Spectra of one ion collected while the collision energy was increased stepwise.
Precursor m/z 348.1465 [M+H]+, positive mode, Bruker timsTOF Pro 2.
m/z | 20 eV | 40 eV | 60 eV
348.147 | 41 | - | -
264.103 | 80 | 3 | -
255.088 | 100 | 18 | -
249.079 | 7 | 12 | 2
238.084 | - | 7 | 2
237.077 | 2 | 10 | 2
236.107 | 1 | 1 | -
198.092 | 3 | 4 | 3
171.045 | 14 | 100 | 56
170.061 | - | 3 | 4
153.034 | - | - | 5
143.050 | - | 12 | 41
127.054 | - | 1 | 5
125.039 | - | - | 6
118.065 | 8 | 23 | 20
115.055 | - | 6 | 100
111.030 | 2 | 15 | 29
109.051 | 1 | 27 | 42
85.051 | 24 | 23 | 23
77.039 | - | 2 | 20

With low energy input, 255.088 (C13H11N4O2+) is the prominent product ion; with high energy input, 115.055 (C9H7+) is.
1. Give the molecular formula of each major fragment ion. 264.103 C17H14NO2+; 255.088 C13H11N4O2+; 237.077 C13H9N4O+; 171.045 C11H7O2+; 143.050 C10H7O+; 118.065 C8H8N+; 115.055 C9H7+; 85.051 C2H5N4+
2. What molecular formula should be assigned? C19H17N5O2
3. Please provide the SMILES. CC1=C(C(=O)Nc2ccccc2)C(c2cccc(O)c2)n2ncnc2N1
4. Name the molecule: 7-(3-hydroxyphenyl)-5-methyl-N-phenyl-4H,7H-[1,2,4]triazolo[1,5-a]pyrimidine-6-carboxamide
